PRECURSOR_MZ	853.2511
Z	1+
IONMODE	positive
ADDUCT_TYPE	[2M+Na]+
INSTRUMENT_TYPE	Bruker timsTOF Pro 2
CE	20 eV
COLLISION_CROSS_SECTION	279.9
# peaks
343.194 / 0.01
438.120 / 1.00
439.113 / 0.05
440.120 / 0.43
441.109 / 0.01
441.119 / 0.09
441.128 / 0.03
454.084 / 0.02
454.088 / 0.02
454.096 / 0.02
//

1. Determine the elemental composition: C21H22ClN3O4
